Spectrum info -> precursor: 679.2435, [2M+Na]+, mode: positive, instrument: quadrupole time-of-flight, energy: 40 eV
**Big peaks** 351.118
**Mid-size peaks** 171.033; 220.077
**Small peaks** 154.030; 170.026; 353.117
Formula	C15H24N2O2S2
Groups	amide, thiazole
Smiles	CCCNC(=O)CS(=O)Cc1csc(C2CCCCC2)n1
